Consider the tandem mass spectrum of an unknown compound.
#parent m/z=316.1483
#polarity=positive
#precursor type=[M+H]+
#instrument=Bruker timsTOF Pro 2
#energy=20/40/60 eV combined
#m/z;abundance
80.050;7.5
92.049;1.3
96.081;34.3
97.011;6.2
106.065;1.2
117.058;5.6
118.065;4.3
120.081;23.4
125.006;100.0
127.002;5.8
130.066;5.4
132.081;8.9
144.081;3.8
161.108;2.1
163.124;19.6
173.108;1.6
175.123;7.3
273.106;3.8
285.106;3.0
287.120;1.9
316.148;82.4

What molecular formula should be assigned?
C17H21N3OS
Structure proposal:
C1(c2cccnc2)C(CNC(=O)c2ccc(C)s2)CCN1C
Molecule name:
5-methyl-N-{[(2R,3S)-1-methyl-2-(pyridin-3-yl)pyrrolidin-3-yl]methyl}thiophene-2-carboxamide
